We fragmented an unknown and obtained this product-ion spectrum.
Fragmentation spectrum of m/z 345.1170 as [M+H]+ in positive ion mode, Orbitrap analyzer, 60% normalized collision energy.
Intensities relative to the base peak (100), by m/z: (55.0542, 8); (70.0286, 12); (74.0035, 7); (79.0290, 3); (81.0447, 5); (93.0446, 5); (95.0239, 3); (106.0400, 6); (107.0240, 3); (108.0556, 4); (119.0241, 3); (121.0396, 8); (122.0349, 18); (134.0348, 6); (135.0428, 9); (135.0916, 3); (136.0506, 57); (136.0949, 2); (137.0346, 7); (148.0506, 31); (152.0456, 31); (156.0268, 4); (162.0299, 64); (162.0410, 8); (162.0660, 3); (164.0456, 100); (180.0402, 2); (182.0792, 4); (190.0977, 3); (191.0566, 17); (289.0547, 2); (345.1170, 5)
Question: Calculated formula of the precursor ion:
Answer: C14H16F3N4O3+
Question: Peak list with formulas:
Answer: 191.0566 C8H7N4O2+; 164.0456 C7H6N3O2+; 162.0299 C7H4N3O2+; 136.0506 C6H6N3O+; 70.0286 C3H4NO+
Question: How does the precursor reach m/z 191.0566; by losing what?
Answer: C6H9F3O
Question: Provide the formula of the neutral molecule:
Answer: C14H15F3N4O3
Question: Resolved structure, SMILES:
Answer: C1(C(F)(F)F)CN(C(=O)c2cnc3[nH]c(=O)[nH]c3c2)CC(C)(C)O1
